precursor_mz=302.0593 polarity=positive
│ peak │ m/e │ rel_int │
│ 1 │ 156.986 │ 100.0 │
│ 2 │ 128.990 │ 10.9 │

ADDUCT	[M+H]+
FORMULA	C13H13ClFNO4
PRECURSOR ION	C13H14ClFNO4+
FRAGMENTS	156.986 C7H3ClFO+, 128.990 C6H3ClF+
SMILES	O=C(NC1(C(=O)O)CCOCC1)c1cc(Cl)ccc1F
INSTRUMENT	Bruker timsTOF Pro 2
COLLISION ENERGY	40 eV
CCS	161.9
